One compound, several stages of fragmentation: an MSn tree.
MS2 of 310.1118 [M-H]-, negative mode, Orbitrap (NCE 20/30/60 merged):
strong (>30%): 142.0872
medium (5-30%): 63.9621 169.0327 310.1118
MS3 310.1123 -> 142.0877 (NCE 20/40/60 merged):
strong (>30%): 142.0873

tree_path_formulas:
C15H20NO4S- -(C8H8O2S)-> C7H12NO2-
Formula: C15H21NO4S
Smiles: CCC1(C(=O)O)CCCN1S(=O)(=O)Cc1cccc(C)c1
